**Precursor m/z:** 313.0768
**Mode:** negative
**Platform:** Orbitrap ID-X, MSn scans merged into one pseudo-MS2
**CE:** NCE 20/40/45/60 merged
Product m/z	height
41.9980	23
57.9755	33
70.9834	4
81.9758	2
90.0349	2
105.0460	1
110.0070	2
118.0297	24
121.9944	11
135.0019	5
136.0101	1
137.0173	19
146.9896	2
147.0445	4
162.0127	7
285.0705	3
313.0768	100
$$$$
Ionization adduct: [M-H]-. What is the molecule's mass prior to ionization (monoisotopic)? 314.0837. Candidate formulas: C16H20Cl2O2 (+0.1 ppm), C13H8F2N8 (+0.2 ppm), C15H14N4O2S (+1.0 ppm), C9H20Cl2N6S (-2.1 ppm); 28 CHNOPSFCl formulas within 5 ppm. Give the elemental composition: C15H14N4O2S. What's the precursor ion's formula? C15H13N4O2S-. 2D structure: COc1cccc(C=NNC(=O)c2c(C)nc3sccn23)c1.
